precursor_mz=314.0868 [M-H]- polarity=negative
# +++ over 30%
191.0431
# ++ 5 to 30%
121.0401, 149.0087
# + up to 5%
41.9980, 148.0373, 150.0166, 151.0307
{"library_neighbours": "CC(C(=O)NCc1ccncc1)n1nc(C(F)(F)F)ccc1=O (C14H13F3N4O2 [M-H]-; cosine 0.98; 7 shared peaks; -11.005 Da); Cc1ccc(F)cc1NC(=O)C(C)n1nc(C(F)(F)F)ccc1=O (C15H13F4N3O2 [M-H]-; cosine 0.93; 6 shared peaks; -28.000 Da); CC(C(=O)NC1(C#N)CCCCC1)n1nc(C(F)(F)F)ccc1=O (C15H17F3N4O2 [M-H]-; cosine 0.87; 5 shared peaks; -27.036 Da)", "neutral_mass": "315.0943", "candidate_formulas": "C11H23Cl2N3OS (+0.6 ppm), C12H12F3N5O2 (-0.7 ppm), C12H20F3NOS2 (+0.7 ppm), C15H11F2N5O (+2.9 ppm), C9H13F4N5O3 (-4.4 ppm); 23 CHNOPSFCl formulas within 5 ppm", "formula": "C12H12F3N5O2", "precursor_ion": "C12H11F3N5O2-", "fragments": "121.0401 C6H5N2O-", "diagnostic_ions": "41.9980 = cyanate", "smiles": "CC(C(=O)Nc1cnn(C)c1)n1nc(C(F)(F)F)ccc1=O", "instrument": "Orbitrap ID-X", "collision_energy": "NCE 15"}
